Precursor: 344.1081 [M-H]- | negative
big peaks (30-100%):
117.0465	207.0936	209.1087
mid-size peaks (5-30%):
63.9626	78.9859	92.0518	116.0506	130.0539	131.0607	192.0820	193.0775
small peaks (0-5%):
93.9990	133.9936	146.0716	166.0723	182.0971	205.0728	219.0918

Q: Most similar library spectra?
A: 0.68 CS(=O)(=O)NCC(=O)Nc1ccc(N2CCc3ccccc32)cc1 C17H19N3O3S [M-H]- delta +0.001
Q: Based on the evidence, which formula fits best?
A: C17H19N3O3S
Q: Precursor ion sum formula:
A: C17H18N3O3S-
Q: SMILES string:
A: CS(=O)(=O)NCC(=O)Nc1ccccc1N1CCc2ccccc21
Q: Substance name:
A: N-[2-(2,3-dihydro-1H-indol-1-yl)phenyl]-2-methanesulfonamidoacetamide
Q: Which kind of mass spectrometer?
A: Bruker timsTOF Pro 2
Q: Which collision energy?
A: 60 eV
Q: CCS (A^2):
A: 179.5
